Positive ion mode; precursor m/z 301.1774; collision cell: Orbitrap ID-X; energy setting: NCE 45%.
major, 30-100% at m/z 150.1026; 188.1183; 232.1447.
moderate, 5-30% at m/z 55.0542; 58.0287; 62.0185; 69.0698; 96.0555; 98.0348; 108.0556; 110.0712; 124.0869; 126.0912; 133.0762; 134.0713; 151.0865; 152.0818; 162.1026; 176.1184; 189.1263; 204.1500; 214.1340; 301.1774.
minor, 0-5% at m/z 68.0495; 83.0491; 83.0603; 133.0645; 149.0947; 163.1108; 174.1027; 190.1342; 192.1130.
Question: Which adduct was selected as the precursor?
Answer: [M+H]+
Question: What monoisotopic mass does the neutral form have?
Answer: 300.1699
Question: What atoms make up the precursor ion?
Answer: C15H21N6O+
Question: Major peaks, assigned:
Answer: 232.1447 C13H18N3O+; 188.1183 C11H14N3+; 152.0818 C7H10N3O+; 150.1026 C8H12N3+; 134.0713 C7H8N3+
Question: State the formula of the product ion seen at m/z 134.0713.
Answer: C7H8N3+
Question: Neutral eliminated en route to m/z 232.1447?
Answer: C2H3N3
Question: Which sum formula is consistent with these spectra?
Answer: C15H20N6O
Question: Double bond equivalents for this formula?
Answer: 9
Question: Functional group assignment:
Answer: pyrimidine
Question: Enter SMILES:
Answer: c1(C2CC2)nc(C)cc(NCC2CCC(c3ncn[nH]3)O2)n1
